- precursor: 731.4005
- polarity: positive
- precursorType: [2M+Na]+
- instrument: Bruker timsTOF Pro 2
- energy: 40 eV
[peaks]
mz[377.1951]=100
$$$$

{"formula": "C20H26N4O2", "smiles": "CCc1nnc(C23CCCC2CN(C(=O)c2cc[nH]c2C2CCC2)C3)o1"}
